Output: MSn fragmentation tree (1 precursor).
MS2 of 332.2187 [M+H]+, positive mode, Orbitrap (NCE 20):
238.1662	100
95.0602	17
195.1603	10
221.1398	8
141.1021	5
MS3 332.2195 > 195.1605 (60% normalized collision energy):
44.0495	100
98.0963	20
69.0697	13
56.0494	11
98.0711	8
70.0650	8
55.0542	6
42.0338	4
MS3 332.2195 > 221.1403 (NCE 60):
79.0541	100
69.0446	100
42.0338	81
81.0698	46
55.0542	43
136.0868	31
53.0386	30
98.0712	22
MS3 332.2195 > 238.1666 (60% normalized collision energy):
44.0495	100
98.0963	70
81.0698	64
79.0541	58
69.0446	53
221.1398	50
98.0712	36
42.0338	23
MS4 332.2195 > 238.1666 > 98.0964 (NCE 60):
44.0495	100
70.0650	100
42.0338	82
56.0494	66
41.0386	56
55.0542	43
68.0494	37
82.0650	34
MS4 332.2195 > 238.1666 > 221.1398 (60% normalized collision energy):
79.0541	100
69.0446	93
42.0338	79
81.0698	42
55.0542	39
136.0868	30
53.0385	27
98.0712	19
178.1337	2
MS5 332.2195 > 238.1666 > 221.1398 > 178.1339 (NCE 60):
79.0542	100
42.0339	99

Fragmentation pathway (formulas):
C16H26N7O+ -(C6H7N3O)-> C10H19N4+
C16H26N7O+ -(C5H9N3)-> C11H17N4O+
C16H26N7O+ -(C5H6N2)-> C11H20N5O+ -(C5H8N4O)-> C6H12N+
C16H26N7O+ -(C5H6N2)-> C11H20N5O+ -(H3N)-> C11H17N4O+ -(CHNO)-> C10H16N3+
FORMULA	C16H25N7O
SMILES	Cc1nc(C)n(CC2CCCN(C(=O)NC(C)c3cn[nH]c3)C2)n1
